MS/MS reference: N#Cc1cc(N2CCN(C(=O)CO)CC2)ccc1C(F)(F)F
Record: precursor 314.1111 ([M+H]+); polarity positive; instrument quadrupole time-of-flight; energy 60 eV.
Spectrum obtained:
dominant, >30%: 193.0575 [C10H7F2N2+], 152.0315. intermediate, 5-30%: 204.1029 [C12H14NO2+], 197.0336 [C11H5N2O2+], 187.0675, 173.0511 [C10H6FN2+], 170.0219 [C8H3F3N+], 169.0766, 156.0564, 153.0457, 143.0608 [C9H7N2+], 125.0209.
Ion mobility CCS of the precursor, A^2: 171.8
